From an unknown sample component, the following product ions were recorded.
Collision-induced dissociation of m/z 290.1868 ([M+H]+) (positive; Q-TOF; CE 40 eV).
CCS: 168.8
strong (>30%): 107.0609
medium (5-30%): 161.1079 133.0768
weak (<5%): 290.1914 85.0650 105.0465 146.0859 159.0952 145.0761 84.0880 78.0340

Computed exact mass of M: 289.1790. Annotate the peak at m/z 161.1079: C10H13N2+. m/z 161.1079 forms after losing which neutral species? C6H11NO2. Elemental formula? C16H23N3O2. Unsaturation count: 7. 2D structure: O=C(NC1CCN(c2ccccn2)CC1)C1CCCOC1.
